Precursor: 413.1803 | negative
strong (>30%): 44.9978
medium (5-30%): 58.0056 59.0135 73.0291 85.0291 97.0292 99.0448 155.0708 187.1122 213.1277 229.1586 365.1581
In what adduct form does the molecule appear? [M+HCOO]-. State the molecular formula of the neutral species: C19H28O7. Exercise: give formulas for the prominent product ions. 229.1586 C16H21O-, 187.1122 C13H15O-, 99.0448 C5H7O2-, 97.0292 C5H5O2-, 85.0291 C4H5O2-, 73.0291 C3H5O2-, 58.0056 C2H2O2-, 44.9978 CHO2-. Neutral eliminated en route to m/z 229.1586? C4H8O8. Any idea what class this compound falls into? Lipids and lipid-like molecules > Prenol lipids > Terpene lactones. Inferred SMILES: C1(O)CC(=C)C2C(O)C3OC(=O)C4C(C)C(O)C(O)C(C2(C)C1O)C34C. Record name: Longilactone, delta-4(18)-Isomer, 2alpha-alcoho. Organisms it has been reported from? Eurycoma longifolia. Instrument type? Orbitrap ID-X. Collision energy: 60% (normalized).
